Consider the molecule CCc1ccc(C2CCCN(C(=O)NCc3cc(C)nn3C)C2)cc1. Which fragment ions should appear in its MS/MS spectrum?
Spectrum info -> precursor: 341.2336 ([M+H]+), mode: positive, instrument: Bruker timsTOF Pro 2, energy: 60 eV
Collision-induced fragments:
79.0547 25 C6H7+
91.0548 69 C7H7+
95.0609 83 C5H7N2+
97.0764 120 C5H9N2+
109.0765 999 C6H9N2+
117.0704 74 C9H9+
119.0859 152 C9H11+
145.1018 24 C11H13+
152.0821 444 C7H10N3O+
